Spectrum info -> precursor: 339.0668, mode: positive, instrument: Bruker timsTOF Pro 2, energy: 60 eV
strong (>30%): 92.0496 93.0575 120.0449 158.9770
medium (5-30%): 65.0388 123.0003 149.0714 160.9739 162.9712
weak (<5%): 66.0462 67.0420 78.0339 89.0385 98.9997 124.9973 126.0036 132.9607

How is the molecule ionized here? [M+H]+. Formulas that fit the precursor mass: C16H16Cl2N2O2 (+1.9 ppm), C13H13F3O7 (-5.4 ppm), C17H11ClN4O2 (+7.3 ppm), C13H16ClFO7 (+7.9 ppm), C12H11F5N4S (-8.7 ppm); 125 CHNOPSFCl formulas within 10 ppm. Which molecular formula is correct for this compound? C16H16Cl2N2O2. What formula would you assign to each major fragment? 120.0449 C7H6NO+, 93.0575 C6H7N+, 92.0496 C6H6N+. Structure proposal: O=C(Cc1cccnc1)N(CCO)Cc1ccc(Cl)c(Cl)c1. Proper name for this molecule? N-[(3,4-dichlorophenyl)methyl]-N-(2-hydroxyethyl)-2-(pyridin-3-yl)acetamide.
